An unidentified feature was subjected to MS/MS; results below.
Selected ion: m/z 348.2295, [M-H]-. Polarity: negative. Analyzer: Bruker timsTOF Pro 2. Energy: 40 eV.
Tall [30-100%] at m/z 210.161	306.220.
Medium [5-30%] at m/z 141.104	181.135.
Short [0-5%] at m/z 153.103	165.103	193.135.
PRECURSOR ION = C19H30N3O3-
NEUTRAL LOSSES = C2H2O (ketene) to 306.220
FORMULA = C19H31N3O3
SMILES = CC(=O)NC(CC1CCC1)C(=O)NC1CCN(C(=O)CC2CCC2)C1
